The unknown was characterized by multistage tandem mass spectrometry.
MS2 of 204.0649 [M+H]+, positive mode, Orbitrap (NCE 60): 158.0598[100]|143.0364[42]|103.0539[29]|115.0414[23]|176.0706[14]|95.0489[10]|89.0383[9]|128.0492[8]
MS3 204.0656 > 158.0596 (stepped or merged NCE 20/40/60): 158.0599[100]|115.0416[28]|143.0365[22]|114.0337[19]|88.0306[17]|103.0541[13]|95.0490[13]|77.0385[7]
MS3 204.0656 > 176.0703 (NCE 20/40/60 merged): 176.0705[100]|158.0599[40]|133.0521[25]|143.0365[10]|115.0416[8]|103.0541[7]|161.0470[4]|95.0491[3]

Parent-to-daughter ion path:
C11H10NO3+ -(CH2O2)-> C10H8NO+
C11H10NO3+ -(CO)-> C10H10NO2+
Which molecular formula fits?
C11H9NO3
Canonical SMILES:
COc1ccc2nc(C(=O)O)ccc2c1
